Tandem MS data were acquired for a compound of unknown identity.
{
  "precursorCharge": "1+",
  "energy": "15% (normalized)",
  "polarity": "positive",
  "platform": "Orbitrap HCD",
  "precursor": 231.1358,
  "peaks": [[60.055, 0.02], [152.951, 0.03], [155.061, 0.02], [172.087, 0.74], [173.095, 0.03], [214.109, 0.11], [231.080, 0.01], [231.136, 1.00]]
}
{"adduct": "[M+H]+", "formula": "C11H14N6", "class": "Benzenoids / Indanes", "name": "Sardomozide", "smiles": "N=C(N)c1cccc2c1CCC2=NN=C(N)N"}
